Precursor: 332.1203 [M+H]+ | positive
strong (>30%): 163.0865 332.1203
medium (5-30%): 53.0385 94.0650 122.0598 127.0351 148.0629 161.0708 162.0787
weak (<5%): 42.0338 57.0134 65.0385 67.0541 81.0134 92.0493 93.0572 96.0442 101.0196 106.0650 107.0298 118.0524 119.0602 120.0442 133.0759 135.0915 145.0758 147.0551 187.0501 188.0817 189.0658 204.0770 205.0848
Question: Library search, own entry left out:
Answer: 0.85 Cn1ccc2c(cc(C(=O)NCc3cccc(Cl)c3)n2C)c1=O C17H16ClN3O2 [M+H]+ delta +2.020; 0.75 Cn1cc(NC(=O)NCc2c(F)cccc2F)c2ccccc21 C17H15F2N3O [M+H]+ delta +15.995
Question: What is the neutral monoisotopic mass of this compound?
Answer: 331.1132
Question: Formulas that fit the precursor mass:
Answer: C17H15F2N3O2 (-0.6 ppm), C11H17N5O7 (+0.7 ppm), C11H21Cl2F2N5 (-3.6 ppm), C9H22N3O8P (-4.3 ppm), C12H24ClFNO4P (+4.4 ppm); 33 CHNOPSFCl formulas within 5 ppm
Question: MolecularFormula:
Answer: C17H15F2N3O2
Question: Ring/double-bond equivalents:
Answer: 11
Question: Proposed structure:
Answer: Cn1ccc2c(cc(C(=O)NCc3cc(F)cc(F)c3)n2C)c1=O
Question: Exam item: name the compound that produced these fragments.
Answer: N-[(3,5-DIFLUOROPHENYL)METHYL]-1,5-DIMETHYL-4-OXO-1H,4H,5H-PYRROLO[3,2-C]PYRIDINE-2-CARBOXAMIDE
Question: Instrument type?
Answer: Orbitrap ID-X, MSn scans merged into one pseudo-MS2
Question: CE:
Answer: stepped or merged NCE 20/40/60
